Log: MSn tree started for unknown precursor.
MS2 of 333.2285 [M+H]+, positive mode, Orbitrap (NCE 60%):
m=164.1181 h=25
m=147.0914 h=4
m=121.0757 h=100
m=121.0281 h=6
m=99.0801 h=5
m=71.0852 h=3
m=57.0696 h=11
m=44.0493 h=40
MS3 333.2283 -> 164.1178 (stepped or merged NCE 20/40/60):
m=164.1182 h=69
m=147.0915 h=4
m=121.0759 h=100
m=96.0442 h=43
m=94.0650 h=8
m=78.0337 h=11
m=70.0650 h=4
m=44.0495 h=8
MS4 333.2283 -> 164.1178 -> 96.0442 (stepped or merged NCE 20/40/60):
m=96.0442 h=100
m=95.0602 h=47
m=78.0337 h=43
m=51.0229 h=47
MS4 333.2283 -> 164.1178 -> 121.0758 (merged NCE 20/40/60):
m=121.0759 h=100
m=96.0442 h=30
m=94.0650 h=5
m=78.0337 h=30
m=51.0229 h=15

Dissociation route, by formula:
C18H29N4O2+ -(C9H15NO2)-> C9H14N3+ -(C2H5N)-> C7H9N2+
Formula	C18H28N4O2
Smiles	C1CN(c2ccccn2)CCN1C(=O)C(C)NC(=O)CC(C)(C)C
Name	3,3-DIMETHYL-N-{1-OXO-1-[4-(PYRIDIN-2-YL)PIPERAZIN-1-YL]PROPAN-2-YL}BUTANAMIDE
